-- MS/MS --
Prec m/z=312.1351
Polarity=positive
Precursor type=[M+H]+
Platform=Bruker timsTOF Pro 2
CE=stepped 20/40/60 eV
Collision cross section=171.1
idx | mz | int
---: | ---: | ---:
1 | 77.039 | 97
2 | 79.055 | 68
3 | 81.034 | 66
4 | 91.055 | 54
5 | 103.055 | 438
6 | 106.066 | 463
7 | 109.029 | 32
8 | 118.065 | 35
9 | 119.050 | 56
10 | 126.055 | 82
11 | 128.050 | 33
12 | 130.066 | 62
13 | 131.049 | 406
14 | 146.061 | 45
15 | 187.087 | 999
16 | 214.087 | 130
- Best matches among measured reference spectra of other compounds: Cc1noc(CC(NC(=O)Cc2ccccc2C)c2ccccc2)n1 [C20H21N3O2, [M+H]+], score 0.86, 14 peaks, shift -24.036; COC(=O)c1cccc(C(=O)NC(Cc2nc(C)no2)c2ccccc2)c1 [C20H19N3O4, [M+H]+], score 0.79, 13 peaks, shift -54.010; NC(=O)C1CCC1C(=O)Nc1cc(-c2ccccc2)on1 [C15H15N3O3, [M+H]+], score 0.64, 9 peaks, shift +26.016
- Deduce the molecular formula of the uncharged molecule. C17H17N3O3
- Do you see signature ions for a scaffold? 91.055 = benzyl/tropylium, 77.039 = phenyl
- Write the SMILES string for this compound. Cc1noc(CC(NC(=O)Cc2ccco2)c2ccccc2)n1
